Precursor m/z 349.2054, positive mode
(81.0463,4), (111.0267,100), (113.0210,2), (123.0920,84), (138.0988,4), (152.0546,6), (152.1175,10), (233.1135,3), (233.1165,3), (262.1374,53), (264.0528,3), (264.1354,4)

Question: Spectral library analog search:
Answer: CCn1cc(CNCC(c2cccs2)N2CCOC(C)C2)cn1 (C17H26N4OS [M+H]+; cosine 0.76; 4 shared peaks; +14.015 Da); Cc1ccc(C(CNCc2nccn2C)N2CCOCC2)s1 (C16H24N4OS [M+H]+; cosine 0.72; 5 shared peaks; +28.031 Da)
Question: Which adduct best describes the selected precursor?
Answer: [M+H]+
Question: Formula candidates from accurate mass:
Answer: C18H28N4OS (-0.7 ppm), C19H34Cl2O (-1.6 ppm), C11H25FN10S (+3.7 ppm), C15H29FN4O2S (-4.0 ppm); 31 CHNOPSFCl formulas within 10 ppm
Question: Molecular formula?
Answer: C18H28N4OS
Question: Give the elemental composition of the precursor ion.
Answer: C18H29N4OS+
Question: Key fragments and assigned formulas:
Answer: 262.1374 C14H20N3S+, 123.0920 C7H11N2+, 111.0267 C6H7S+
Question: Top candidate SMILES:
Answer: CCCn1cc(CNCC(c2ccc(C)s2)N2CCOCC2)cn1
Question: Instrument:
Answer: Bruker timsTOF Pro 2
Question: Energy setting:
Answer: 20 eV
Question: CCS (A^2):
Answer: 182.3
